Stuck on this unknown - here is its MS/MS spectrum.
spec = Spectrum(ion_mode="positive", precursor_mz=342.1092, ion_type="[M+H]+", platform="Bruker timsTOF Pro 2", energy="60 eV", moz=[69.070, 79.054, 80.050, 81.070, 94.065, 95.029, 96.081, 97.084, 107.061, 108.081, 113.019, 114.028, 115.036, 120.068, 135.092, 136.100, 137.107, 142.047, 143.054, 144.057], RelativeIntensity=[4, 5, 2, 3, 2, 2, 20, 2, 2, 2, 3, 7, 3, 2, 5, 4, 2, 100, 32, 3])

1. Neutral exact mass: 341.1010
2. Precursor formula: C15H18F2N3O2S+
3. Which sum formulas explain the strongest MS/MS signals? 142.047 C7H6F2N+, 136.100 C8H12N2+, 135.092 C8H11N2+, 115.036 C6H5F2+, 69.070 C5H9+
4. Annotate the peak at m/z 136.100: C8H12N2+
5. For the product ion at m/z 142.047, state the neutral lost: C8H12N2O2S
6. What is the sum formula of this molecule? C15H17F2N3O2S
7. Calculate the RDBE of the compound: 8
8. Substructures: aniline nitrogen; sulfonamide; benzene ring; imidazole; aryl fluoride
9. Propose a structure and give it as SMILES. CC1CCCc2nc(S(=O)(=O)N(C)c3ccc(F)c(F)c3)cn21
